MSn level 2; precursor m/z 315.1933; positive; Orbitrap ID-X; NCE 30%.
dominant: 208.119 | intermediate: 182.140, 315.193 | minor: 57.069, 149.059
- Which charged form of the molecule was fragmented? [M+H]+
- What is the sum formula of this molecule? C16H22N6O
- Give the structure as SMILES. n1c(N(C)C)ncc(NC(=O)Nc2ccccc2C)c1N(C)C
